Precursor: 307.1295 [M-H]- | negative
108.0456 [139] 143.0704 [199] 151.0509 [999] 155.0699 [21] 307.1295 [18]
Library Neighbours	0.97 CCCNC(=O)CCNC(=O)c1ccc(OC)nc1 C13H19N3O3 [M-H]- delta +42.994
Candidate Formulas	C15H20N2O5 (-1.4 ppm), C15H23ClF2O2 (+4.3 ppm), C11H16N8O3 (+7.3 ppm); 34 CHNOPSFCl formulas within 10 ppm
Formula	C15H20N2O5
Rdbe	7
Groups	carboxylic acid; amide; pyridine
Smiles	Cn1cc(C(=O)NCC(C(=O)O)C2CCOCC2)ccc1=O
Instrument	Bruker timsTOF Pro 2
Collision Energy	40 eV
Ccs	176.1
